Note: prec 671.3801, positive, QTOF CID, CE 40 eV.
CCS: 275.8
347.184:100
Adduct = [2M+Na]+
Formula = C19H24N4O
Precursor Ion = C38H48N8NaO2+
